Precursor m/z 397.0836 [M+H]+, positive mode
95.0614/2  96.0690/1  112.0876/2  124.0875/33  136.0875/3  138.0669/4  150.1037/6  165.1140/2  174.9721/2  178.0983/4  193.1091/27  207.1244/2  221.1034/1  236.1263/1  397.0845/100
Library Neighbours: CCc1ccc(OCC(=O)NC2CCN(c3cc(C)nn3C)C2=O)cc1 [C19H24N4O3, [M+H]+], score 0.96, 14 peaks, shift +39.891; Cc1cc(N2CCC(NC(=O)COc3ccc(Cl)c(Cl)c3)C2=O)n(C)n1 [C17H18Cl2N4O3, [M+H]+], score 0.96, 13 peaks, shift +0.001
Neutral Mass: 396.0756
Candidate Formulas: C17H18Cl2N4O3 (+1.8 ppm), C15H22ClF5S2 (-2.1 ppm), C13H22Cl2F3N2O2P (+3.8 ppm), C12H20F4N2O4S2 (-9.4 ppm); 221 CHNOPSFCl formulas within 10 ppm
Formula: C17H18Cl2N4O3
Precursor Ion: C17H19Cl2N4O3+
Smiles: Cc1cc(N2CCC(NC(=O)COc3cc(Cl)cc(Cl)c3)C2=O)n(C)n1
Name: 2-(3,5-dichlorophenoxy)-N-[1-(1,3-dimethyl-1H-pyrazol-5-yl)-2-oxopyrrolidin-3-yl]acetamide
Instrument: Bruker timsTOF Pro 2
Collision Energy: 20/40/60 eV combined
Ccs: 198.5
